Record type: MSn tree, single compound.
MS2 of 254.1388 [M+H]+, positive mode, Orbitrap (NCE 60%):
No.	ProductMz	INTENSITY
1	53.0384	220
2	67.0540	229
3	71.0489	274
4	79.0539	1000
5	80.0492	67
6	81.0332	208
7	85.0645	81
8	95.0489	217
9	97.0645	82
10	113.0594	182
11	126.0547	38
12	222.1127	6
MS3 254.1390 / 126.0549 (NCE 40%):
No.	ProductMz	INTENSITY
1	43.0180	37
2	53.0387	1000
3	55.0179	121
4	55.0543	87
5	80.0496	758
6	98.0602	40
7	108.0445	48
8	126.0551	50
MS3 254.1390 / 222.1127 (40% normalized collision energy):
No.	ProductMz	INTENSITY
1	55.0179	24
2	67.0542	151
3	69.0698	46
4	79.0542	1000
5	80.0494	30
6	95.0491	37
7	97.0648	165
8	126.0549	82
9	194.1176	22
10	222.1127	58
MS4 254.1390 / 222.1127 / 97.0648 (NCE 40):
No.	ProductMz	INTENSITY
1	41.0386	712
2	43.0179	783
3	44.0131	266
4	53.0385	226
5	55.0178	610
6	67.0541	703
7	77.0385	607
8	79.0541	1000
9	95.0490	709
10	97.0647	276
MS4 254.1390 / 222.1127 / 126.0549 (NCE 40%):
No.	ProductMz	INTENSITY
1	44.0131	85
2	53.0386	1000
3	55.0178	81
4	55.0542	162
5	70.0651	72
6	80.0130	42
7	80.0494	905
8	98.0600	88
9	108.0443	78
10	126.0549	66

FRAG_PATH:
C13H20NO4+, minus C7H12O2 gives C6H8NO2+
C13H20NO4+, minus CH4O gives C12H16NO3+, minus C6H7NO2 gives C6H9O+
C13H20NO4+, minus CH4O gives C12H16NO3+, minus C6H8O gives C6H8NO2+
1. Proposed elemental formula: C13H19NO4
2. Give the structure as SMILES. C1(C(=O)NC2CC3CCC2O3)CCC1C(=O)OC
3. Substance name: methyl 2-({7-oxabicyclo[2.2.1]heptan-2-yl}carbamoyl)cyclobutane-1-carboxylate
